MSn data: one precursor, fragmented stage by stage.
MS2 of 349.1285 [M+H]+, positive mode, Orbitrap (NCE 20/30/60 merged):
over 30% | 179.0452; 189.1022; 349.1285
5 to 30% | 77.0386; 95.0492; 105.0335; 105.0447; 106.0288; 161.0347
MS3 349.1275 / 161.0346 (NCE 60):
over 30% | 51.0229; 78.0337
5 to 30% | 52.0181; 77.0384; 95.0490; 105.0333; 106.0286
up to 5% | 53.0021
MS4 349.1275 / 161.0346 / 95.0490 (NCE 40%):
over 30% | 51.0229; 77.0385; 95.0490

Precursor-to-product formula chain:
C19H17N4O3+, minus C11H12N2O gives C8H5N2O2+
Which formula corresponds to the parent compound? C19H16N4O3. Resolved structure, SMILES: Cc1nc(-c2cccc(NC(=O)c3cc(-c4ccco4)[nH]n3)c2)oc1C.
